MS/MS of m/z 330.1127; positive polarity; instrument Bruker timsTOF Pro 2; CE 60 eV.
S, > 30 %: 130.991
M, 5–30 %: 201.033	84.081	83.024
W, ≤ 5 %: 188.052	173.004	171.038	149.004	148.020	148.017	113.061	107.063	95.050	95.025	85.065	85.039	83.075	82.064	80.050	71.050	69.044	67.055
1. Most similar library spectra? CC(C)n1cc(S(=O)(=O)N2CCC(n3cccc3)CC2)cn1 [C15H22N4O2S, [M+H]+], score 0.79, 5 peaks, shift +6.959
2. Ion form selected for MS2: [M+H]+
3. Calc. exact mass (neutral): 329.1045
4. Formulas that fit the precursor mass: C13H25ClFNOS2 (+1.2 ppm), C13H19N3O5S (+2.7 ppm), C8H17F2N7O3S (-8.3 ppm); 62 CHNOPSFCl formulas within 10 ppm
5. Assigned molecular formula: C13H19N3O5S
6. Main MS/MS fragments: 201.033 C7H9N2O3S+; 130.991 C3H3N2O2S+; 84.081 C5H10N+; 67.055 C5H7+
7. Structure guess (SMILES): C=C(C)CC(NS(=O)(=O)c1cnn(C2CCOC2)c1)C(=O)O
